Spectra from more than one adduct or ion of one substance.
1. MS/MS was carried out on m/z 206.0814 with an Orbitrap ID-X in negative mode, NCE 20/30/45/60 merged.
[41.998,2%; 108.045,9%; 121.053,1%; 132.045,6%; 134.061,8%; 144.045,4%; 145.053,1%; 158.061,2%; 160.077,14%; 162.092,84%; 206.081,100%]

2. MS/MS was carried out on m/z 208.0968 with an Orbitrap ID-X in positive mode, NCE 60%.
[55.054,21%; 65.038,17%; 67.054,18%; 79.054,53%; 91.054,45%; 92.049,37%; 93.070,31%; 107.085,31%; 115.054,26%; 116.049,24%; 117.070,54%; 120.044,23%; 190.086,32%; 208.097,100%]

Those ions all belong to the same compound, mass 207.0887 from 206.0814 as [M-H]-, 207.0895 from 208.0968 as [M+H]+.
1. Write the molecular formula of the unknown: C11H13NO3
2. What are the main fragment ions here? from the [M-H]- precursor, 162.092 C10H12NO-; 160.077 C10H10NO-; 134.061 C8H8NO-; 132.045 C8H6NO-; 108.045 C6H6NO-
3. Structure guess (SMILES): O=C(O)c1cc2c([nH]c1=O)CCCCC2
